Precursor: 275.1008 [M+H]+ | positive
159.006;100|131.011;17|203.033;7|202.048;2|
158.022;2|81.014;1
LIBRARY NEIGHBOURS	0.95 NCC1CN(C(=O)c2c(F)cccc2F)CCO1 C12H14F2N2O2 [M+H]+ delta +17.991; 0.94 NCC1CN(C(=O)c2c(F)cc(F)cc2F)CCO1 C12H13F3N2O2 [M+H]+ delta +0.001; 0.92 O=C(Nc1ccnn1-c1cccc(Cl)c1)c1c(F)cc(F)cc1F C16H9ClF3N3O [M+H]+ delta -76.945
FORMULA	C12H13F3N2O2
FRAGMENTS	203.033 C9H6F3O2+, 159.006 C7H2F3O+, 131.011 C6H2F3+
GROUPS	amide, primary amine, benzene ring, morpholine, aryl fluoride
SMILES	NCC1CN(C(=O)c2cc(F)c(F)c(F)c2)CCO1
INSTRUMENT	Bruker timsTOF Pro 2
COLLISION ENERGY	40 eV
CCS	158.5
